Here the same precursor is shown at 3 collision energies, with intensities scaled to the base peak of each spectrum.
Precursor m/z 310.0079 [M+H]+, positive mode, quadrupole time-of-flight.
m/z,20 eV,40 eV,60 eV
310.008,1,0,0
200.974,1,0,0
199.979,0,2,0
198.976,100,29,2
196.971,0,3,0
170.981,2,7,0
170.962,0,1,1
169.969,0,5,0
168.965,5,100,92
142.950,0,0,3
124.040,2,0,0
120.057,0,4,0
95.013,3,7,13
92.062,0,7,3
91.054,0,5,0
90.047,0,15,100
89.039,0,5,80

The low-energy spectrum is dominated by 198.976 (C8H8BrO+), the high-energy spectrum by 90.047 (C7H6+).
Note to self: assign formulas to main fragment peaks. 198.976 C8H8BrO+, 168.965 C7H6Br+, 95.013 C5H3O2+, 90.047 C7H6+, 89.039 C7H5+. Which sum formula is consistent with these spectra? C13H12BrNO3. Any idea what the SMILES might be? c1coc(C(=O)NCc2cc(Br)ccc2OC)c1.
